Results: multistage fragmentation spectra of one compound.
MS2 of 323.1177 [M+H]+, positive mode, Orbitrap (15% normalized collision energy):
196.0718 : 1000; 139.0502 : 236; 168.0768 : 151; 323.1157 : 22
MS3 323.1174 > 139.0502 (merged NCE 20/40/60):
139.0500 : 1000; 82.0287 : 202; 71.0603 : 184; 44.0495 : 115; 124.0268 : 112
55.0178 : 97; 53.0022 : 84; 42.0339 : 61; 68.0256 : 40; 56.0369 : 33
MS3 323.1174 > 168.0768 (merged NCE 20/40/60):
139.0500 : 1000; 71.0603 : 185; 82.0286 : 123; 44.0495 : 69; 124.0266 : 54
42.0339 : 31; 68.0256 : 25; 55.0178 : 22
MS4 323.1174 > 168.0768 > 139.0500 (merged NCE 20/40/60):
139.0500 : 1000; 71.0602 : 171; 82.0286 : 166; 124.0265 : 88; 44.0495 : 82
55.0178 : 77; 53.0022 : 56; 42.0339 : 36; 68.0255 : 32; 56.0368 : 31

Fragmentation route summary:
C14H19N4O3S+ -(C8H12N2OS)-> C6H7N2O2+
C14H19N4O3S+ -(C7H9NOS)-> C7H10N3O2+ -(CH3N)-> C6H7N2O2+
- What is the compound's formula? C14H18N4O3S
- Deduced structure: COc1nn(C)cc1C(=O)NCC(=O)NCCc1cccs1
